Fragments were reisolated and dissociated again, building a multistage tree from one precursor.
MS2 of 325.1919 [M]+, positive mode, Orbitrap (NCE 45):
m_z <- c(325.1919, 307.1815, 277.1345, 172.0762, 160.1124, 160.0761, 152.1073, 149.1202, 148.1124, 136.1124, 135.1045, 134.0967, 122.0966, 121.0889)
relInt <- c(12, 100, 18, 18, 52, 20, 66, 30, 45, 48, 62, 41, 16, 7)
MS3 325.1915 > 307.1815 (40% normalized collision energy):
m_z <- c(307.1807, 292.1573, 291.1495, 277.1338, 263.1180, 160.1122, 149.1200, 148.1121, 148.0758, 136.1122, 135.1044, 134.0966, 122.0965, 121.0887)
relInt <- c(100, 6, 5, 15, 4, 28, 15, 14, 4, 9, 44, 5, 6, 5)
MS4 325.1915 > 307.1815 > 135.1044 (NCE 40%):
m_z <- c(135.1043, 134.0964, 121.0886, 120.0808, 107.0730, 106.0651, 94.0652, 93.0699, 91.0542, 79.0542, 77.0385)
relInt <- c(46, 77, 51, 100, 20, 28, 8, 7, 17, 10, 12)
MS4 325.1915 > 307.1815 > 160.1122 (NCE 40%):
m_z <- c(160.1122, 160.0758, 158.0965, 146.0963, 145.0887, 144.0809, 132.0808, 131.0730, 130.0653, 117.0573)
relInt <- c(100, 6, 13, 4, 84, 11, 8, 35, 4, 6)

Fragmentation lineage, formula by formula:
C20H25N2O2+ -(H2O)-> C20H23N2O+ -(C11H10NO)-> C9H13N+
C20H25N2O2+ -(H2O)-> C20H23N2O+ -(C9H9NO)-> C11H14N+
{"formula": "C20H25N2O2+", "np_class": "Alkaloids > Tryptophan alkaloids", "smiles": "CC=C1C[N+]2(C)C3CC1C(CO)C2Cc1c3[nH]c2ccc(O)cc12", "name": "Spegatrine", "main_genus": "Rauvolfia"}
